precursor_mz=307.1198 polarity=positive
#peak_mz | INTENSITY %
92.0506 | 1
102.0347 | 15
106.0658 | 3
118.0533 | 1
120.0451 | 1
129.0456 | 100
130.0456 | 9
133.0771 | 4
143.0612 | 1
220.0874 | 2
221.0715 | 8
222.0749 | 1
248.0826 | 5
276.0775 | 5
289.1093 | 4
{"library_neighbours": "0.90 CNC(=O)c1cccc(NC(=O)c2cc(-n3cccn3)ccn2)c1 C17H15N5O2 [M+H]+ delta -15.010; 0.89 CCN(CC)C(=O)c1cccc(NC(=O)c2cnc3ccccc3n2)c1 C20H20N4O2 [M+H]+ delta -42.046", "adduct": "[M+H]+", "formula": "C17H14N4O2", "fragments": "276.0775 C16H10N3O2+, 129.0456 C8H5N2+, 102.0347 C7H4N+", "neutral_losses": "CH5N (methylamine) to 276.0775", "smiles": "CNC(=O)c1cccc(NC(=O)c2cnc3ccccc3n2)c1", "instrument": "Bruker timsTOF Pro 2", "collision_energy": "40 eV", "ccs": "179.4"}
